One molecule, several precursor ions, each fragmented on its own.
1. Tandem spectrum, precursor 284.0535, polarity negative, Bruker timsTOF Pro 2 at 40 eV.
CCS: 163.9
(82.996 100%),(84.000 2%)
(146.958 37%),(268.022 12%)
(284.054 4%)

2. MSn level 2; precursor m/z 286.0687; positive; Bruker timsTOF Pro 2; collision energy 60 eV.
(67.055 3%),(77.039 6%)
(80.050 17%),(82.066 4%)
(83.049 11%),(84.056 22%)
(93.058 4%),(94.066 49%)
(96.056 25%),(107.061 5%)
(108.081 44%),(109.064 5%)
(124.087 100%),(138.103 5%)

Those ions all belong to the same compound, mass 285.0608 from 284.0535 as [M-H]-; 285.0614 from 286.0687 as [M+H]+.
Candidate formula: C11H15N3O2S2. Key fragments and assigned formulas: from the [M-H]- precursor, 268.022 C10H10N3O2S2-; 146.958 C4H3O2S2-; 82.996 C4H3S-. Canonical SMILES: c1ccsc1S(=O)(=O)Nc1cc(C(C)(C)C)n[nH]1.
